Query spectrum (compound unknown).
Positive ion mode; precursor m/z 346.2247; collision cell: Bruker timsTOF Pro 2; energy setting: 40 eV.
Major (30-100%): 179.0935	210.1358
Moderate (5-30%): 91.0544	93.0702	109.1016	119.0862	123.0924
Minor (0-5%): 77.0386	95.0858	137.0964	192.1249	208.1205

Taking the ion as [M+H]+, the neutral mass is 346.2247 - 1.0073 = 345.2174 Da.
Of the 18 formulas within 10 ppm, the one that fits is C18H27N5O2 (+2.7 ppm, RDBE 8).
Fragments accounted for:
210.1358 C9H16N5O+, loss of C9H12O
208.1205 C9H14N5O+, loss of C9H14O
179.0935 C8H11N4O+, loss of C10H17NO
119.0862 C9H11+, loss of C9H17N5O2
109.1016 C8H13+, loss of C10H15N5O2
93.0702 C7H9+, loss of C11H19N5O2
91.0544 C7H7+, loss of C11H21N5O2
Substructure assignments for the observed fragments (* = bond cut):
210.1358 *N1CCC(c2n[nH]c(C(=O)NC)n2)CC1
208.1205 *N1CCC(c2n[nH]c(C(=O)NC)n2)CC1
109.1016 *C1CC1C1CCCC1
93.0702 *CC(*)C1CCCC1
These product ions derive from n1[nH]c(C(=O)NC)nc1C1CCN(C(=O)C2CC2C2CCCC2)CC1, molecular formula C18H27N5O2.
